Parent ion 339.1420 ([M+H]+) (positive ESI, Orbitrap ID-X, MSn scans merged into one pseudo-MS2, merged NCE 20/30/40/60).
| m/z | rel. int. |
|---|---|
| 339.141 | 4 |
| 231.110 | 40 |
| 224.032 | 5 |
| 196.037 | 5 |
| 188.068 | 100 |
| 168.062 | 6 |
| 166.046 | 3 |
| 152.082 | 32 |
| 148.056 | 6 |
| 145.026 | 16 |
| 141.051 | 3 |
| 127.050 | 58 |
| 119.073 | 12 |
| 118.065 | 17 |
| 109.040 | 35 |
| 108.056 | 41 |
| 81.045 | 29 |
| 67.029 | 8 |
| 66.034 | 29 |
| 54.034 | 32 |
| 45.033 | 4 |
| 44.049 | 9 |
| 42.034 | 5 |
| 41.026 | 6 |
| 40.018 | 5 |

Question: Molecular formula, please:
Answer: C16H17F3N4O
Question: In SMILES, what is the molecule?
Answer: Cc1ncc(C(=O)N2CCN(c3cccc(C(F)(F)F)c3)CC2)[nH]1
